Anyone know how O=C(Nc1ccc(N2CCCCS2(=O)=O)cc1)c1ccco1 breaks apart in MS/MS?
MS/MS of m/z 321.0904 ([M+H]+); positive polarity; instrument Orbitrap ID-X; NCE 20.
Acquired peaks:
dominant: [321.0906 [C15H17N2O4S+]; 202.0738 [C11H10N2O2+]]
intermediate: [241.0975 [C14H13N2O2+]; 228.0896 [C13H12N2O2+]; 257.1283 [C15H17N2O2+]]
minor: [255.1127 [C15H15N2O2+]; 203.0816 [C11H11N2O2+]; 256.1210 [C15H16N2O2+]]
